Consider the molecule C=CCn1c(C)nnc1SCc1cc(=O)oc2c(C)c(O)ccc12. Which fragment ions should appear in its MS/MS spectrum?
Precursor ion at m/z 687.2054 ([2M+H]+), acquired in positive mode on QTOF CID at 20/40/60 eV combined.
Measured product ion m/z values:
Mz = 344.1065 I = 100 id = C17H18N3O3S+
Mz = 140.0287 I = 4 id = C5H6N3S+
Mz = 124.0874 I = 2 id = C6H10N3+
Mz = 116.0292 I = 2 id = C3H6N3S+
Ion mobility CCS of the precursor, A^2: 243.9
